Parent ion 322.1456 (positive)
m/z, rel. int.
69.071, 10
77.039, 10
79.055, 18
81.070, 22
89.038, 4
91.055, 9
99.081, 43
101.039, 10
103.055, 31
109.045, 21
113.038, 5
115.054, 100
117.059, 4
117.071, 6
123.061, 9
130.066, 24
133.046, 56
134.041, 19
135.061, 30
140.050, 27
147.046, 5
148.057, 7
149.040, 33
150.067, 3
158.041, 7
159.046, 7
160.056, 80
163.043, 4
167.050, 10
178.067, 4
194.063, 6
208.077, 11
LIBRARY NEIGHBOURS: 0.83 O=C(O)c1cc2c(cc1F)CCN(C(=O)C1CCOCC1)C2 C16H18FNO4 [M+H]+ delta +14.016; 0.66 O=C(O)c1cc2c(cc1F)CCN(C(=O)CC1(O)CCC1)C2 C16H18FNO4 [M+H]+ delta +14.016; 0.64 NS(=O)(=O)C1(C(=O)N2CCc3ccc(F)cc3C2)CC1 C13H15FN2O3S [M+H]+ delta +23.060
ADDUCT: [M+H]+
CANDIDATE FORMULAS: C17H20FNO4 (+2.1 ppm), C8H19F4N7S (+7.6 ppm), C15H20ClN5O (+8.4 ppm); 36 CHNOPSFCl formulas within 10 ppm
FORMULA: C17H20FNO4
FRAGMENTS: 160.056 C10H7FN+, 149.040 C9H6FO+, 133.046 C9H6F+, 115.054 C9H7+, 99.081 C6H11O+
DIAGNOSTIC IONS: 109.045 = fluorobenzyl
SMILES: CC1(C(=O)N2CCc3cc(F)c(C(=O)O)cc3C2)CCCOC1
INSTRUMENT: Bruker timsTOF Pro 2
COLLISION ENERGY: 60 eV
CCS: 174.9
